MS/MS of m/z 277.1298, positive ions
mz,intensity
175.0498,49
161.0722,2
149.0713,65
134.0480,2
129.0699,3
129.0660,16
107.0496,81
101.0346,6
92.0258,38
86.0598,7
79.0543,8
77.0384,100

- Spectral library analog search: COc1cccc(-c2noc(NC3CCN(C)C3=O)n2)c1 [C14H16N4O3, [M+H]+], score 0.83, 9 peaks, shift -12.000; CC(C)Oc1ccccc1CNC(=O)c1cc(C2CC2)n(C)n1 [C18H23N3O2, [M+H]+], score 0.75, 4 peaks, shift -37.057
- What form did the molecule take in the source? [M+H]+
- Candidate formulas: C13H16N4O3 (+1.0 ppm), C8H19F3N4OS (-2.3 ppm), C13H24O2S2 (+2.7 ppm), C8H17ClN8O (+4.1 ppm), C7H18F2N4O5 (-7.3 ppm); 17 CHNOPSFCl formulas within 10 ppm
- Formula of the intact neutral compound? C13H16N4O3
- MS2 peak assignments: 149.0713 C8H9N2O+, 107.0496 C7H7O+, 77.0384 C6H5+
- Structure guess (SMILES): CCNC(=O)CNc1nc(-c2cccc(OC)c2)no1
- Compound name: N-ethyl-2-{[3-(3-methoxyphenyl)-1,2,4-oxadiazol-5-yl]amino}acetamide
- Which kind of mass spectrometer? Bruker timsTOF Pro 2
- CE: 40 eV
- Collision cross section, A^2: 166.6
